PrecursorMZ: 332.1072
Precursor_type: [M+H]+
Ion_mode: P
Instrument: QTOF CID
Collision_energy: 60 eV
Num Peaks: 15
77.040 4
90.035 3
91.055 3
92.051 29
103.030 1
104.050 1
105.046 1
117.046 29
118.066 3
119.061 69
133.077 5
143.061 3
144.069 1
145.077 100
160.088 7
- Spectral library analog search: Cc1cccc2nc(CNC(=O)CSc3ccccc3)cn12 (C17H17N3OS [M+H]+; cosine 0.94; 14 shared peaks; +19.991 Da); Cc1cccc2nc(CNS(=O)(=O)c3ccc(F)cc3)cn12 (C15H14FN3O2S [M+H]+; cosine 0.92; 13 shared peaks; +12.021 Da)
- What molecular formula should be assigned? C16H17N3O3S
- Annotated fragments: 160.088 C9H10N3+; 145.077 C9H9N2+; 143.061 C9H7N2+; 133.077 C8H9N2+; 119.061 C7H7N2+; 117.046 C7H5N2+; 77.040 C6H5+
- In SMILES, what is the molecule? c1cc(OC)ccc1S(=O)(=O)NCc1cn2c(C)cccc2n1
